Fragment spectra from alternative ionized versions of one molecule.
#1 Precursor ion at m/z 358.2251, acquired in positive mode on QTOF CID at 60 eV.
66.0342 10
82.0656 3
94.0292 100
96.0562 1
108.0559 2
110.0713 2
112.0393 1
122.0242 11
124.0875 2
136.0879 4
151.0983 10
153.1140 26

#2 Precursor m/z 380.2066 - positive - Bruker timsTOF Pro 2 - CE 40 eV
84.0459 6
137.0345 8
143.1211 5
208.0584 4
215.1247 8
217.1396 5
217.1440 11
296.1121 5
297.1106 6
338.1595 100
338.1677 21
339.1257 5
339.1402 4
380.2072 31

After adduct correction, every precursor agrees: 357.2178 from 358.2251 as [M+H]+; 357.2174 from 380.2066 as [M+Na]+.
FORMULA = C19H27N5O2
FRAGMENTS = from the [M+Na]+ precursor, 338.1595 C16H21N5NaO2+, 296.1121 C13H15N5NaO2+, 137.0345 C6H5N2O2+, 84.0459 C4H6NO+
SMILES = CC(C)Oc1cccc(C(=O)N2CCC(c3nncn3C(C)C)CC2)n1
NAME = 2-{4-[4-(propan-2-yl)-4H-1,2,4-triazol-3-yl]piperidine-1-carbonyl}-6-(propan-2-yloxy)pyridine
